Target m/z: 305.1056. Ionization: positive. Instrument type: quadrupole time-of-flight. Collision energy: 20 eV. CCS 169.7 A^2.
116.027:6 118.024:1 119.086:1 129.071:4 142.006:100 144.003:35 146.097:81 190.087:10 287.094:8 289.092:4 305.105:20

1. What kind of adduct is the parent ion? [M+H]+
2. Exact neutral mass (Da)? 304.0979
3. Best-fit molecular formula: C16H17ClN2O2
4. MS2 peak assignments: 190.087 C11H12NO2+, 146.097 C10H12N+, 142.006 C6H5ClNO+
5. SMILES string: Cn1cc(Cl)cc1C(=O)N1CCc2ccccc2C1CO
